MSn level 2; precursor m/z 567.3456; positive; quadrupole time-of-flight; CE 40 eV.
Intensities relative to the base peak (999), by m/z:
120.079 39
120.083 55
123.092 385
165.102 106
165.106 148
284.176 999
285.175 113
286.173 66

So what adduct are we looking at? [2M+H]+
What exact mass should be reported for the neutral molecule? 283.1685
Identify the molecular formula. C17H21N3O
Major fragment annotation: 284.176 C17H22N3O+; 165.102 C9H13N2O+; 123.092 C7H11N2+
Number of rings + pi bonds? 9
SMILES: Cc1n[nH]c(C)c1C(C)CC(=O)N1CCc2ccccc21
